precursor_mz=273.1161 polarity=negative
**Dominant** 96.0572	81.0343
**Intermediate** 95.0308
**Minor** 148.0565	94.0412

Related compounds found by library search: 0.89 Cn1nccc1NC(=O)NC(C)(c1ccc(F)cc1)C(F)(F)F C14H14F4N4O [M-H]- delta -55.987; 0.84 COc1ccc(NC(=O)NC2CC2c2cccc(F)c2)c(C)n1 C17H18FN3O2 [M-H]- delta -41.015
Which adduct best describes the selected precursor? [M-H]-
Formula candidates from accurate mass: C14H15FN4O (+1.4 ppm), C14H23FS2 (+3.1 ppm), C17H14N4 (+5.6 ppm), C7H12F2N10 (+7.0 ppm); 21 CHNOPSFCl formulas within 10 ppm
Neutral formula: C14H15FN4O
Proposed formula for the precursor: C14H14FN4O-
Which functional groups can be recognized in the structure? urea; benzene ring; pyrazole; aryl fluoride
Predicted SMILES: Cn1nccc1NC(=O)NC1CC1c1ccc(F)cc1
MS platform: Bruker timsTOF Pro 2
Collision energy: 40 eV
CCS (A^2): 167.8
